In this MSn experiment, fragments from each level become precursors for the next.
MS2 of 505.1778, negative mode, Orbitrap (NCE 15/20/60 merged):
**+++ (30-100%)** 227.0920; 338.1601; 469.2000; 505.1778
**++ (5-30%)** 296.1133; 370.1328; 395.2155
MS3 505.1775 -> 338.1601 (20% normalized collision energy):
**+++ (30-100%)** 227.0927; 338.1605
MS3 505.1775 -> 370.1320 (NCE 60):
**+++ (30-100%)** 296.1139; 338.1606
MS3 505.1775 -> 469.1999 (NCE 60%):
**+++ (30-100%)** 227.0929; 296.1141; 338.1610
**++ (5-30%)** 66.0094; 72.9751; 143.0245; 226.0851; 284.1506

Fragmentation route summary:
C23H30ClN6O3S- -(ClH)-> C23H29N6O3S-
Adduct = [M+Cl]-
Formula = C23H30N6O3S
Smiles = CCCn1c(=O)c2ccc(C(=O)NC3CCCC3)cc2n2c(SCC(=O)NC(C)C)nnc12
